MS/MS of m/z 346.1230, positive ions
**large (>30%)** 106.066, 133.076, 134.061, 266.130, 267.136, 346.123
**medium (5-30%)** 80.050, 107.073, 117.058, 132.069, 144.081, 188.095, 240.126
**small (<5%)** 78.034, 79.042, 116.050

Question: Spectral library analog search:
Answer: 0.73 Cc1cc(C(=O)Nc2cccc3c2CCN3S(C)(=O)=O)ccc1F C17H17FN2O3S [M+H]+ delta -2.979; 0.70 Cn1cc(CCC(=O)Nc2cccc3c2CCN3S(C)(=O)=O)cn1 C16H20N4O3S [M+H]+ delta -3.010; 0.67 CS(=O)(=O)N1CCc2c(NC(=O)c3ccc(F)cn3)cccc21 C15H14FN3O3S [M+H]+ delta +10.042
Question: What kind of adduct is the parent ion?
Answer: [M+H]+
Question: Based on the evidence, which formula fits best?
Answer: C17H19N3O3S
Question: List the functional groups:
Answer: amide, aniline nitrogen, sulfonamide, benzene ring, pyridine
Question: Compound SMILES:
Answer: CC(C(=O)Nc1cccc2c1CCN2S(C)(=O)=O)c1cccnc1
Question: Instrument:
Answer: Bruker timsTOF Pro 2
Question: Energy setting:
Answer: stepped 20/40/60 eV
Question: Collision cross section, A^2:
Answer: 169.0
